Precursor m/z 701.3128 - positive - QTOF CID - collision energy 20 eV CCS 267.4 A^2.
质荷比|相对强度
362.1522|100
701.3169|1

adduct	[2M+Na]+
neutral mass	339.1617
formula	C16H25N3O3S
rdbe	6
